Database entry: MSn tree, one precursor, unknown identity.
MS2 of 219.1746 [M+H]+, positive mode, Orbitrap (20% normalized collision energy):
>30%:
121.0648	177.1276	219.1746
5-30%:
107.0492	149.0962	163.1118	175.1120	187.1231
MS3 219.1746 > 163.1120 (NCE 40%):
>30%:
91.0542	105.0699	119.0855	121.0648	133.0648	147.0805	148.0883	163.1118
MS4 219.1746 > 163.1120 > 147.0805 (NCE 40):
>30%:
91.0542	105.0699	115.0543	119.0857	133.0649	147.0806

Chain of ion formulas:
C15H23O+ -(C4H8)-> C11H15O+ -(CH4)-> C10H11O+
1. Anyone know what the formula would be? C15H22O
2. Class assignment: Sesquiterpenoids
3. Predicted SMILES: CC1CCCC2=CC(=O)C3C(C3(C)C)C21C
4. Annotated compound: Aristolone
5. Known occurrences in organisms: Laurencia similis, Cyperus rotundus, Axinyssa isabela, Porella cordaeana and others
